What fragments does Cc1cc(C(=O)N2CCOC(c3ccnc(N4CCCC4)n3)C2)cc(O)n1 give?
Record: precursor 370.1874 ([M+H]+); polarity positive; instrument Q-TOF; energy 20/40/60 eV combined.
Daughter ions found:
80.049	3	C5H6N+
108.045	27	C6H6NO+
135.056	19	C7H7N2O+
136.040	28	C7H6NO2+
150.066	6	C7H8N3O+
164.118	8	C9H14N3+
179.082	33	C9H11N2O2+
190.098	3	C10H12N3O+
192.113	25	C10H14N3O+
297.135	2	C16H17N4O2+
299.150	6
370.189	100	C19H24N5O3+
Collision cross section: 188.4
